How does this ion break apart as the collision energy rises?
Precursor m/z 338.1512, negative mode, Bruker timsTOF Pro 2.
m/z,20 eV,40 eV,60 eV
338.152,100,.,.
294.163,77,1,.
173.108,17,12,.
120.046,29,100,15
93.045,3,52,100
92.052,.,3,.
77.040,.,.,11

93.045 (C5H5N2-) becomes the base peak at high energy, while 338.152 (C19H20N3O3-) holds that role at low energy.
- Adduct: [M-H]-
- Best-fit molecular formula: C19H21N3O3
- Title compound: 4-({[1-(pyridin-4-yl)piperidin-4-yl]methyl}carbamoyl)benzoic acid
- SMILES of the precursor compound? O=C(O)c1ccc(C(=O)NCC2CCN(c3ccncc3)CC2)cc1
